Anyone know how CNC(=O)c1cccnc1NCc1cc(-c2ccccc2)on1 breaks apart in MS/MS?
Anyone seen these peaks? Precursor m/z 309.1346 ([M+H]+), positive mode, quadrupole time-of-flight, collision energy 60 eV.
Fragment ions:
strong (>30%): 77.0387 78.0339 105.0338 106.0291
medium (5-30%): 91.0547 93.0448 103.0545 121.0400 133.0401 232.0867
weak (<5%): 92.0496 115.0543 117.0578 123.0554 128.0497 130.0654
